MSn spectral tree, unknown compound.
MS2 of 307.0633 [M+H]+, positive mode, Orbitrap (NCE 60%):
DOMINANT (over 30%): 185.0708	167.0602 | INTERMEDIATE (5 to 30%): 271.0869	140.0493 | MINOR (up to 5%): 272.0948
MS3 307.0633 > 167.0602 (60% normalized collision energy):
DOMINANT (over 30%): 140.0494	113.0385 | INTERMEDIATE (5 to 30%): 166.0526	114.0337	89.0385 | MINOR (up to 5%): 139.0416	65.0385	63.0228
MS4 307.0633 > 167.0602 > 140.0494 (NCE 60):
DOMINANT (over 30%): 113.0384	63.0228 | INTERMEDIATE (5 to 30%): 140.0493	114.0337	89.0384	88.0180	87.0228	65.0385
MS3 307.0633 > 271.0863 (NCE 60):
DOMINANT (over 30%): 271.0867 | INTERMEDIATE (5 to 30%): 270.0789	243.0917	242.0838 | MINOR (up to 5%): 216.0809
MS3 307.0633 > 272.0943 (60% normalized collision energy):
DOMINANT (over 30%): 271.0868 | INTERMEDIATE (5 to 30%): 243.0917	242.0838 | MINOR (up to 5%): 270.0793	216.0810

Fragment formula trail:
C18H12ClN2O+ -(C7H5ClO)-> C11H7N2+ -(CHN)-> C10H6N+
C18H12ClN2O+ -(ClH)-> C18H11N2O+
C18H12ClN2O+ -(Cl)-> C18H12N2O+
FORMULA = C18H11ClN2O
SMILES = O=C(c1ccccc1Cl)c1nccc2c1[nH]c1ccccc12
